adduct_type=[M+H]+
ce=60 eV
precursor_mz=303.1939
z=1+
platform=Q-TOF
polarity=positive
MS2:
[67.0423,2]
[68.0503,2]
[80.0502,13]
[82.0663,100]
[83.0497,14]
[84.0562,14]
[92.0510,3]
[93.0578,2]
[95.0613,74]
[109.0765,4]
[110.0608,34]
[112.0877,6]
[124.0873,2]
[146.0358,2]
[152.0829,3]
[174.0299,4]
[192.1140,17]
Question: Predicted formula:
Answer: C15H22N6O
Question: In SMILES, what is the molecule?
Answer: c1(C2CCN(Cc3nnc(C)n3CC)C2)nc(C2CC2)no1
